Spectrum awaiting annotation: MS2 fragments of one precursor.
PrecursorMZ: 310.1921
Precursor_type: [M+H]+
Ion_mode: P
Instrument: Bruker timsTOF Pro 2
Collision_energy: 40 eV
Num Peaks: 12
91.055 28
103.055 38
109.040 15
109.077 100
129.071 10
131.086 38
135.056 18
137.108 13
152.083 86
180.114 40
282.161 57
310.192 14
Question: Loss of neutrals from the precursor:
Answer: C2H4 (ethylene) to 282.161
Question: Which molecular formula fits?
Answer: C19H23N3O
Question: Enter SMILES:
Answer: Cn1ncc(C2CCC2)c1C(=O)NCC1(c2ccccc2)CC1
Question: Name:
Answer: 4-cyclobutyl-1-methyl-N-[(1-phenylcyclopropyl)methyl]-1H-pyrazole-5-carboxamide
